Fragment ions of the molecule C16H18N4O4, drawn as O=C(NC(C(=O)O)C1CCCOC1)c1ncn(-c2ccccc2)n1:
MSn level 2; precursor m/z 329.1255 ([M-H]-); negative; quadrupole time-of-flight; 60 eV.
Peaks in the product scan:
92.0492 276 C6H6N-
117.0460 999
119.0614 35
144.0575 398 C8H6N3-
